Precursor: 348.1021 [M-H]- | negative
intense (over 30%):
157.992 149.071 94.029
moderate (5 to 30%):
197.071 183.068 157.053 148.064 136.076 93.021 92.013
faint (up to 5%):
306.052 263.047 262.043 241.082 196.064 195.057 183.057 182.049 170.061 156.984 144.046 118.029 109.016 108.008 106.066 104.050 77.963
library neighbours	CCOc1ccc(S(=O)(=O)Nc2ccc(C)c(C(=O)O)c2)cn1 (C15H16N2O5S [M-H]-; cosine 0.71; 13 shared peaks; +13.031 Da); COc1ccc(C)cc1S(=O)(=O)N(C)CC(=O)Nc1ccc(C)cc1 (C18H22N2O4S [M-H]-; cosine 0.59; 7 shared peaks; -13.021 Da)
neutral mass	349.1096
formula	C16H19N3O4S
smiles	CC(C)Oc1ccc(S(=O)(=O)Nc2ccc(CC(N)=O)cc2)cn1
name	2-{4-[6-(propan-2-yloxy)pyridine-3-sulfonamido]phenyl}acetamide
instrument	Bruker timsTOF Pro 2
collision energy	60 eV
ccs	200.7
